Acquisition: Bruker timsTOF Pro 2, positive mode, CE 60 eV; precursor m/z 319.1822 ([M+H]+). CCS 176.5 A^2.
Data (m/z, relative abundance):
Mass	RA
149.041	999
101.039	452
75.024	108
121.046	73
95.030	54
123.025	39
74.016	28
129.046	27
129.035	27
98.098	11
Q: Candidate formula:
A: C18H23FN2O2
Q: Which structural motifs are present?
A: amide, secondary amine, benzene ring, piperidine, furan, aryl fluoride
Q: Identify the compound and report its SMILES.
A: CCC(=O)N1CCC(NCc2cc3cc(F)ccc3o2)C(C)C1
